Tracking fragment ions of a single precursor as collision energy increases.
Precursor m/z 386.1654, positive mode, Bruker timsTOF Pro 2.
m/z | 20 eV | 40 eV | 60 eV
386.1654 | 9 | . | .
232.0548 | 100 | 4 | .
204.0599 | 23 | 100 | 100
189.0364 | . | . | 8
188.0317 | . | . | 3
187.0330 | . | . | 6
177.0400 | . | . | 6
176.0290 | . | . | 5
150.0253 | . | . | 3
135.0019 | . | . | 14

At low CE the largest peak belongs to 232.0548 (C11H10N3OS+); by high CE, 204.0599 (C10H10N3S+) is largest.
ADDUCT: [M+H]+
FRAGMENTS: 232.0548 C11H10N3OS+, 204.0599 C10H10N3S+, 135.0019 C6H3N2S+
FORMULA: C19H23N5O2S
NAME: N-[1-(1-{thieno[2,3-d]pyrimidin-4-yl}pyrrolidine-2-carbonyl)azetidin-3-yl]cyclobutanecarboxamide
SMILES: O=C(NC1CN(C(=O)C2CCCN2c2ncnc3sccc23)C1)C1CCC1
